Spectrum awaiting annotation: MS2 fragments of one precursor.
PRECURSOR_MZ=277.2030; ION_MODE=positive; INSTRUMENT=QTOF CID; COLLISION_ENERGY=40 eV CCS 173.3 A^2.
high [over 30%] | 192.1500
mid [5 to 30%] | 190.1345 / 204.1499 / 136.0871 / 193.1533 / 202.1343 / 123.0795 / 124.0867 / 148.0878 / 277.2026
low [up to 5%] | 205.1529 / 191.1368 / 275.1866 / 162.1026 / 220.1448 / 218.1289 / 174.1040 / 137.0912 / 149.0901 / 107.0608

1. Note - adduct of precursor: [M+H]+
2. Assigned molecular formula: C15H24N4O
3. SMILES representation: Cc1cc(NC(=O)CN(C)C)cnc1N1CCCCC1
